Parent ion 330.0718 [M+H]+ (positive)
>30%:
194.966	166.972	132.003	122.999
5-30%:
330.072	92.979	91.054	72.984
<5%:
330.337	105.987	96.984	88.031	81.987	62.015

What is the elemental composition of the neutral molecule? C18H16ClNOS
Elemental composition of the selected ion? C18H17ClNOS+
The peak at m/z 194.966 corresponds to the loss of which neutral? C9H13N
Do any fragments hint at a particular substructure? 91.054 = benzyl/tropylium
Top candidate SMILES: O=C(NCCCc1ccccc1)c1sc2ccccc2c1Cl
Which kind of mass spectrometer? Orbitrap ID-X, MSn scans merged into one pseudo-MS2
Energy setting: stepped or merged NCE 20/30/40/60
